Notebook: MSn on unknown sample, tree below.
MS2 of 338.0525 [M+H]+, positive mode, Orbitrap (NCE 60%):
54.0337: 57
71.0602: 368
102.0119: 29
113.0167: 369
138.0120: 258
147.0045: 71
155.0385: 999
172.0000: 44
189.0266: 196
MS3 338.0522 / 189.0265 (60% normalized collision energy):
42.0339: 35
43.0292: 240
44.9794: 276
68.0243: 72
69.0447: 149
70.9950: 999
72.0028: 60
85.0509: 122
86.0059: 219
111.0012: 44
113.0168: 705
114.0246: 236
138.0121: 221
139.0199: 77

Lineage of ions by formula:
C8H16N7O2S3+, minus C3H7N3O2S gives C5H9N4S2+
Formula	C8H15N7O2S3
Class	Thiazoles
Smiles	NC(N)=Nc1nc(CSCCC(N)=NS(N)(=O)=O)cs1
Name	famotidine
